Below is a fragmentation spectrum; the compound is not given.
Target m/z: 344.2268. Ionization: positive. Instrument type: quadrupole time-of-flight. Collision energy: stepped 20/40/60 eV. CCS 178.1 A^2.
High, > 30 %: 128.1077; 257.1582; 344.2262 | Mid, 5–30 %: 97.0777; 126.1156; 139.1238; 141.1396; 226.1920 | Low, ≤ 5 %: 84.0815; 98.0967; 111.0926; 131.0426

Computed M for [M+H]+: 344.2268 - 1.0073 = 343.2195
Q: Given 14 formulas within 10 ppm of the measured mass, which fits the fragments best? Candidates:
C16H27F2N5O +3.4 ppm, 100%
C18H33NO3S +4.1 ppm, 74%
C19H26FN5 +6.7 ppm, 96%
C11H30FN7O2S +8.6 ppm, 83%
Second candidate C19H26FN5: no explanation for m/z 226.1920. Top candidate C16H27F2N5O: C12H24N3O+.
Best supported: C16H27F2N5O, mass error +3.4 ppm, RDBE 5.
Fragment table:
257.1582 C12H19F2N4+, loss of morpholine (C4H9NO)
226.1920 C12H24N3O+, loss of C4H4F2N2
141.1396 C8H17N2+, loss of C8H11F2N3O
139.1238 C8H15N2+, loss of C8H13F2N3O
128.1077 C7H14NO+, loss of C9H14F2N4
126.1156 C7H14N2+, loss of C9H14F2N3O
97.0777 C5H9N2+, loss of C11H19F2N3O
Pieces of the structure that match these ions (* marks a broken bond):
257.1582 *CC(C)N1CCN(Cc2nccn2C(F)F)CC1
226.1920 *CN1CCN(C(C)CN2CCOCC2)CC1
141.1396 *CC(C)N1CCN(C*)CC1
139.1238 *CC(C)N1CCN(C*)CC1
Output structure CC(CN1CCOCC1)N1CCN(Cc2nccn2C(F)F)CC1, formula C16H27F2N5O.
